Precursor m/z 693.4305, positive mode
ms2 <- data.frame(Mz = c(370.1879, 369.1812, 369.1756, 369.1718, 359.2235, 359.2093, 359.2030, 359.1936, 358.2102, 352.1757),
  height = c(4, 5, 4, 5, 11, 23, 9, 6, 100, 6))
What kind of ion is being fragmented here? [2M+Na]+
What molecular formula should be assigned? C18H29N3O3
Fragment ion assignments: 358.2102 C18H29N3NaO3+
MS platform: Bruker timsTOF Pro 2
Energy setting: 20 eV
Collision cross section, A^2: 266.9
